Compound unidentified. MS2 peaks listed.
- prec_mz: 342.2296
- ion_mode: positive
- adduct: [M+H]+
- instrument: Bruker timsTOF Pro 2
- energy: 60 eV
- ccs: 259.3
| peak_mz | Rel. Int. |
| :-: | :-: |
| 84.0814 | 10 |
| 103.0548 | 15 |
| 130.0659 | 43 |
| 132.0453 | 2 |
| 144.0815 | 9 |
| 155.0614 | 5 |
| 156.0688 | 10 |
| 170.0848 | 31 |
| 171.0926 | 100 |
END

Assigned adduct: [M+H]+. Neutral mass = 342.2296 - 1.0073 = 341.2223 Da.
10 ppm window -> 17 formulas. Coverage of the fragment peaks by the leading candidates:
C16H28FN5O2 -1.1 ppm, 29%
C11H29ClFN9 +1.4 ppm, 5%
C19H27N5O +2.2 ppm, 100%
C17H32N3O2P -2.6 ppm, 25%
C16H31N5OS -7.6 ppm, 11%
Best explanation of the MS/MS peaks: C19H27N5O (+2.2 ppm, RDBE 9).
Assign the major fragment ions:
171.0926 C11H11N2+, loss of C8H17N3O
170.0848 C11H10N2+, loss of C8H18N3O
156.0688 C10H8N2+, loss of C9H20N3O
155.0614 C10H7N2+, loss of C9H21N3O
84.0814 C5H10N+, loss of C14H18N4O; tetrahydropyridinium (piperidine type)
Cleavage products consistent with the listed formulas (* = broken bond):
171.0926 *C(c1ccccc1)c1nccn1C
170.0848 *C(c1ccccc1)c1nccn1C
156.0688 *C(c1ccccc1)c1nccn1*
155.0614 *C(c1ccccc1)c1nccn1*
This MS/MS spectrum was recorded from c1(C(NC(=O)N2CCCC(N(C)C)C2)c2ccccc2)nccn1C, which has the formula C19H27N5O.
